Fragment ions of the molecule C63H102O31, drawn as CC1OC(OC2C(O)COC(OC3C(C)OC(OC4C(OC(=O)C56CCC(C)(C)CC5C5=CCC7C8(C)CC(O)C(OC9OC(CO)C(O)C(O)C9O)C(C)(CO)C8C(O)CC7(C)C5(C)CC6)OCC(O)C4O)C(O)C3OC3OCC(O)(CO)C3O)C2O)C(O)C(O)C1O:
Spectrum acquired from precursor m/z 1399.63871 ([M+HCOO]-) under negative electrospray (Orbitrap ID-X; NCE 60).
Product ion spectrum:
71.01353,77 73.02909,52
85.02917,100 87.00842,43
113.02421,74 131.03447,41
